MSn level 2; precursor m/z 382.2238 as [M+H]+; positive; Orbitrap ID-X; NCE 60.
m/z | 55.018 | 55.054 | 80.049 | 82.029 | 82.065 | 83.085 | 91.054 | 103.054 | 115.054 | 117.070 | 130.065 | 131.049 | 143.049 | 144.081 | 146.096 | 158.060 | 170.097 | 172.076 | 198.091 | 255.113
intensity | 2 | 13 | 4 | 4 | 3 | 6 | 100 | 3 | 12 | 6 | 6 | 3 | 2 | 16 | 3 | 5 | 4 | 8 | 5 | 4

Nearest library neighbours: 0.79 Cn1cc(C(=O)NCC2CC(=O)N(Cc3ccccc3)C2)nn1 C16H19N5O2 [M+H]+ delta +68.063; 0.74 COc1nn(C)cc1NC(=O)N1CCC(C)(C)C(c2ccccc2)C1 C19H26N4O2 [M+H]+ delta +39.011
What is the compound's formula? C21H27N5O2
Label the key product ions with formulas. 172.076 C11H10NO+, 144.081 C10H10N+, 130.065 C9H8N+, 117.070 C9H9+, 115.054 C9H7+, 91.054 C7H7+, 83.085 C6H11+, 55.054 C4H7+
Structural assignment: O=C(NC1CCCCC1)c1cn(CC2CC(=O)N(Cc3ccccc3)C2)nn1
